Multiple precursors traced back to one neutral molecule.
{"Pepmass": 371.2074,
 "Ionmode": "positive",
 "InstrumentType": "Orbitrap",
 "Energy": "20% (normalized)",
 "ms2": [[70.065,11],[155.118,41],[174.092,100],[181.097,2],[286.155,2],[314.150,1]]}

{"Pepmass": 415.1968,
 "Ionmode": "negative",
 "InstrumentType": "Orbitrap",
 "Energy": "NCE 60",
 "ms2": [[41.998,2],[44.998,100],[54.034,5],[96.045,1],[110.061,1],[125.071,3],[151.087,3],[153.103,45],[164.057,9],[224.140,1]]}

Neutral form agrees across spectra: 370.2001 from 371.2074 as [M+H]+; 370.1986 from 415.1968 as [M+HCOO]-.
Give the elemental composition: C20H26N4O3
Which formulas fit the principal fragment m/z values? from the [M+HCOO]- precursor, 153.103 C8H13N2O-, 151.087 C8H11N2O-, 125.071 C6H9N2O-, 54.034 C3H4N-
Deduced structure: O=C(NC1CC1)C1CCCN1C(=O)NCc1ccc(N2CCCC2=O)cc1
